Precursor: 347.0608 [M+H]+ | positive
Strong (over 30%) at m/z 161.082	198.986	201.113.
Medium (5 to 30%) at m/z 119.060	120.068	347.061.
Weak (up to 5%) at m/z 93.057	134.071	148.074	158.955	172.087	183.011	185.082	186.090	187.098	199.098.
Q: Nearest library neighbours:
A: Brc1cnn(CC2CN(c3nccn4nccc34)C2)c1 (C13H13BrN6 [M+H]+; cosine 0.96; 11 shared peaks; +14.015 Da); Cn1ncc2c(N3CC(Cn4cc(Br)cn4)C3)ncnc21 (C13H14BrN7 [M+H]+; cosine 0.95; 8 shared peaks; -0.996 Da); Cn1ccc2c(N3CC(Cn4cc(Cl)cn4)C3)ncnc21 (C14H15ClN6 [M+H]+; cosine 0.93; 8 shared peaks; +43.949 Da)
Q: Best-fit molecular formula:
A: C14H15BrN6
Q: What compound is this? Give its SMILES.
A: Brc1cnn(CC2CN(c3nc4cccnc4n3C)C2)c1
Q: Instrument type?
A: Orbitrap ID-X
Q: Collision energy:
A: NCE 45%
